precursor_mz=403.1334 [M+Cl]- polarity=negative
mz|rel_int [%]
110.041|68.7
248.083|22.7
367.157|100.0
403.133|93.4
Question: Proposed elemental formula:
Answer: C20H21FN4O2
Question: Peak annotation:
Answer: 367.157 C20H20FN4O2-; 110.041 C6H5FN-
Question: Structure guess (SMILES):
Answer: O=C(Nc1ccc(F)cc1)NC1CCN(C(=O)N2CCc3ccccc32)C1
Question: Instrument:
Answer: Orbitrap ID-X
Question: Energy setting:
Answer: NCE 20%
